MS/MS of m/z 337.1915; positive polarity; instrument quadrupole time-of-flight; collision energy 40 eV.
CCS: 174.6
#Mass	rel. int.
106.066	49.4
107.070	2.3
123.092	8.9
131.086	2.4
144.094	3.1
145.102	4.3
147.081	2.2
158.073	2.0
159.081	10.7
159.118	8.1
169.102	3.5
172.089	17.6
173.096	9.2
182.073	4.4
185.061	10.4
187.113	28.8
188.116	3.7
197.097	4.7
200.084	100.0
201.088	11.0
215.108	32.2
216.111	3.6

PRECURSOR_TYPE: [M+H]+. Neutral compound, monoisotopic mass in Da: 336.1838. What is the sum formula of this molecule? C21H24N2O2. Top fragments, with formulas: 215.108 C14H15O2+, 200.084 C13H12O2+, 106.066 C7H8N+. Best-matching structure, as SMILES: Cc1cc2c(cc1C)C1(CCO2)CC1C(=O)NC(C)c1ccccn1.
